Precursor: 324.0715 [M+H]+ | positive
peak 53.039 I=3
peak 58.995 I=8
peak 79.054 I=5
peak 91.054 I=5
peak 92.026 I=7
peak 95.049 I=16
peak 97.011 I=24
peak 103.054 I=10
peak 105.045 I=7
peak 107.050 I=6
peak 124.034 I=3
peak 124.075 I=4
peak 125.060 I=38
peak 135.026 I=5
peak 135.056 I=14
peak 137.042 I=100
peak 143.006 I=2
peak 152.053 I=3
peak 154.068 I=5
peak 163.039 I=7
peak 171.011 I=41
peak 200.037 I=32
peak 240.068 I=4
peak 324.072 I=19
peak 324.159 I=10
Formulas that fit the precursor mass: C15H12ClF2N3O (+1.6 ppm), C12H13ClF3N3O2 (-1.9 ppm), C14H12F2N3O2P (+2.2 ppm), C15H17NO3S2 (-2.4 ppm), C7H10F5N5O4 (-3.3 ppm); 33 CHNOPSFCl formulas within 5 ppm
State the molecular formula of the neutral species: C15H17NO3S2
Structure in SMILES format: COc1cccc(S(=O)(=O)N2CCC(c3cccs3)C2)c1
MS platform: Orbitrap ID-X
Which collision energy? NCE 20/30/60 merged
